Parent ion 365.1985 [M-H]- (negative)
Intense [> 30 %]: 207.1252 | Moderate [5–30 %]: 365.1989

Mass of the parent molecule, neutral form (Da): 366.2056. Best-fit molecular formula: C21H26N4O2. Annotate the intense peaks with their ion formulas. 207.1252 C10H15N4O-. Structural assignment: CC(=O)Nc1cn[nH]c1C1CCCN(C(=O)C2CCCc3ccccc32)C1. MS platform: Bruker timsTOF Pro 2. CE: 20 eV. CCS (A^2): 191.8.
